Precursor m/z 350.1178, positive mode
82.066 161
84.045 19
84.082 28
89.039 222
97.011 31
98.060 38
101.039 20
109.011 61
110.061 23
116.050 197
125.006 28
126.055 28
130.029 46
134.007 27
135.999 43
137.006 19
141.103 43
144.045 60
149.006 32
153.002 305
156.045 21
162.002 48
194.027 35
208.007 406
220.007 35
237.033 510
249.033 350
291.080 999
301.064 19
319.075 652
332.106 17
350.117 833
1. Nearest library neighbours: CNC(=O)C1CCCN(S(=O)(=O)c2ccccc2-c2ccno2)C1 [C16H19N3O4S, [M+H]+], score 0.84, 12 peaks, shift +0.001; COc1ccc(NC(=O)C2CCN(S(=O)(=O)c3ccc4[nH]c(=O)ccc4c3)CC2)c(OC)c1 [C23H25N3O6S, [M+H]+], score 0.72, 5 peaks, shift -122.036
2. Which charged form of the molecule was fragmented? [M+H]+
3. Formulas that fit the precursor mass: C19H18F3NS (-2.0 ppm), C16H19N3O4S (+2.6 ppm), C13H23ClF3NO2S (+4.3 ppm); 88 CHNOPSFCl formulas within 10 ppm
4. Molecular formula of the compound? C16H19N3O4S
5. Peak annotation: 319.075 C15H15N2O4S+, 291.080 C14H15N2O3S+, 249.033 C11H9N2O3S+, 237.033 C10H9N2O3S+, 208.007 C9H6NO3S+, 153.002 C7H5O2S+, 116.050 C8H6N+, 82.066 C5H8N+
6. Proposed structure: CNC(=O)C1CCN(S(=O)(=O)c2ccccc2-c2ccno2)CC1
7. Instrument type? Bruker timsTOF Pro 2
8. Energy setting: stepped 20/40/60 eV
9. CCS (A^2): 172.5
